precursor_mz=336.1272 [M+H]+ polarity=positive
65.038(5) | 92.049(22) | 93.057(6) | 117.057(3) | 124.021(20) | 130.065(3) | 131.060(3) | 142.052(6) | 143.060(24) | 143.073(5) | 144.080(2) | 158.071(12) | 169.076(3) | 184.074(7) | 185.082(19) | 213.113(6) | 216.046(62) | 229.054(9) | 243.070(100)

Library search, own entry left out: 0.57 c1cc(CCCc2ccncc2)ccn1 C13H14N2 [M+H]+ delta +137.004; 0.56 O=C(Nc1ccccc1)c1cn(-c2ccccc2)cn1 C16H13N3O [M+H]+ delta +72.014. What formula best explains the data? C18H17N5S. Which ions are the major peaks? 243.070 C12H11N4S+; 216.046 C10H8N4S+; 185.082 C10H9N4+; 124.021 C6H6NS+; 92.049 C6H6N+. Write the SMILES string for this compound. c12ccccc1[nH]cc2-c1nnc(SCc2cccnc2)n1CC. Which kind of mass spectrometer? Orbitrap ID-X. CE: 60% (normalized).
